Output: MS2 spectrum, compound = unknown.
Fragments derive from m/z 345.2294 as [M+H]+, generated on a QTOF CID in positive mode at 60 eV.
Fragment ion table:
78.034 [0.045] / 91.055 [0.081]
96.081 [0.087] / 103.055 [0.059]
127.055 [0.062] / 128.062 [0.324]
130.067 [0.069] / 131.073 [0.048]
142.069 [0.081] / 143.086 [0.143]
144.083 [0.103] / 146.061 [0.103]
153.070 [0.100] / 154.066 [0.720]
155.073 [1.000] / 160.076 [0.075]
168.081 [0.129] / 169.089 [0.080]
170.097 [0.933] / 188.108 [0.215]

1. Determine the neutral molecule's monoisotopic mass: 344.2212
2. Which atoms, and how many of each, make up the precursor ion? C19H29N4O2+
3. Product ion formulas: 188.108 C12H14NO+, 170.097 C12H12N+, 168.081 C12H10N+, 155.073 C11H9N+, 154.066 C11H8N+, 144.083 C10H10N+, 143.086 C11H11+, 128.062 C10H8+
4. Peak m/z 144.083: C10H10N+
5. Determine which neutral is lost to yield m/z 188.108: C7H15N3O
6. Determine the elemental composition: C19H28N4O2
7. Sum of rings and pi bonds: 8
8. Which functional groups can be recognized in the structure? amide, tertiary amine, aniline nitrogen, benzene ring, piperidine, pyrrolidine
9. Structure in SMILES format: Cc1ccc(N2CCCC2)c(C(=O)NC2CCCN(CC(N)=O)C2)c1
